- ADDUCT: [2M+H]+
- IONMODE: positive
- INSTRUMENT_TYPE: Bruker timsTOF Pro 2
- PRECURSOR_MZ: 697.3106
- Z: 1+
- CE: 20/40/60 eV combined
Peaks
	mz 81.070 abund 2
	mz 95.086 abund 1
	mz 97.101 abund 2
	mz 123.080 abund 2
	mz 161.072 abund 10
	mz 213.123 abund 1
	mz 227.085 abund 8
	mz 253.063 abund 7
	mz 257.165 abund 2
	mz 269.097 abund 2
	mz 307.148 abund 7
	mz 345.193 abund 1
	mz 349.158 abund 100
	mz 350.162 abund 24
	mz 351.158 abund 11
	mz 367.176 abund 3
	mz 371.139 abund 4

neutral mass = 348.1508
formula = C18H24N2O3S
smiles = Cc1ccc(NC(=O)CC2=CCCCC2)cc1N1CCCS1(=O)=O
name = 2-(cyclohex-1-en-1-yl)-N-[3-(1,1-dioxo-1lambda6,2-thiazolidin-2-yl)-4-methylphenyl]acetamide
